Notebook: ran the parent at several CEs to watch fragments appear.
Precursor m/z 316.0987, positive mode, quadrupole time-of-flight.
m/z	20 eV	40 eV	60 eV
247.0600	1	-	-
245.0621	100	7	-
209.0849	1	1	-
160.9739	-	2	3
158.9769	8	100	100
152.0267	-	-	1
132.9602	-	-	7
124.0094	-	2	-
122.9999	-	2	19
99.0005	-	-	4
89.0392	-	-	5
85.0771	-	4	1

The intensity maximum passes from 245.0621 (C11H15Cl2N2+) at low energy to 158.9769 (C7H5Cl2+) at high energy.
- Note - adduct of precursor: [M+H]+
- Fragmentation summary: 245.0621 C11H15Cl2N2+; 158.9769 C7H5Cl2+; 122.9999 C7H4Cl+
- What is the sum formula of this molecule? C14H19Cl2N3O
- Identity: 4-[(3,4-dichlorophenyl)methyl]-N-ethylpiperazine-1-carboxamide
- Structure, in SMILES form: CCNC(=O)N1CCN(Cc2ccc(Cl)c(Cl)c2)CC1
